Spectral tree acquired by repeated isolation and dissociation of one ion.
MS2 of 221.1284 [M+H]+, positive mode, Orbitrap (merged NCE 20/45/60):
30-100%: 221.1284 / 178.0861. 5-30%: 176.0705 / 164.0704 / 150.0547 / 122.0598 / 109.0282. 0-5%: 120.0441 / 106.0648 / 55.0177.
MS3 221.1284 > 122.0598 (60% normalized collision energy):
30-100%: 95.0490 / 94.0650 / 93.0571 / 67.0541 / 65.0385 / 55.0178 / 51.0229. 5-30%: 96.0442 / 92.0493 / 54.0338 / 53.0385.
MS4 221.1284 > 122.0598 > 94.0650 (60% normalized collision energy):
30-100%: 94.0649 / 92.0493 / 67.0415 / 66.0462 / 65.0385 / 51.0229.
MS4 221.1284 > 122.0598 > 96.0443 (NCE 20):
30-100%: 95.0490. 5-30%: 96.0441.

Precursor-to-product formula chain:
C12H17N2O2+ -(C5H9NO)-> C7H8NO+ -(CO)-> C6H8N+
C12H17N2O2+ -(C5H9NO)-> C7H8NO+ -(C2H2)-> C5H6NO+
formula: C12H16N2O2
smiles: c1cc2c(c(N3CCNCC3)c1)OCCO2
name: Eltoprazine
